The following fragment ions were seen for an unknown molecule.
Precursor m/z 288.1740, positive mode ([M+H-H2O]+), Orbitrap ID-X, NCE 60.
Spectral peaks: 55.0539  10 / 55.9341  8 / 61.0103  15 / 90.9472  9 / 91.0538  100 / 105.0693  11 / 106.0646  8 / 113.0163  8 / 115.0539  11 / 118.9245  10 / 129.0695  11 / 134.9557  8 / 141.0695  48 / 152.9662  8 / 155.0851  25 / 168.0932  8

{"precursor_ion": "C21H22N+", "formula": "C21H23NO", "smiles": "CC12CCCC(=O)C1C(c1ccccc1)NC2c1ccccc1", "name": "7a-methyl-1,3-diphenyloctahydro-4H-isoindol-4-one"}
